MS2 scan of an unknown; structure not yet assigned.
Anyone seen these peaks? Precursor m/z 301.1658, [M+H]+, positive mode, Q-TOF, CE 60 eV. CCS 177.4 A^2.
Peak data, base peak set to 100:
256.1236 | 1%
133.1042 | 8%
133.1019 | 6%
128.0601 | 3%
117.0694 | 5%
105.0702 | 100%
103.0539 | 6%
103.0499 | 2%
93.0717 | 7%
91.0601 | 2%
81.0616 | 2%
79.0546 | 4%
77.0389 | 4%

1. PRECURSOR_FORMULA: C16H21N4O2+
2. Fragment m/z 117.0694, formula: C9H9+
3. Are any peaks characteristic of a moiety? 77.0389 = phenyl
4. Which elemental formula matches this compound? C16H20N4O2
5. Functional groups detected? amide, benzene ring, pyrazole
6. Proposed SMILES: C(=O)(NCC(=O)Nc1cn[nH]c1)C(C)(C)c1ccc(C)cc1
7. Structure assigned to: 2-methyl-2-(4-methylphenyl)-N-{[(1H-pyrazol-4-yl)carbamoyl]methyl}propanamide
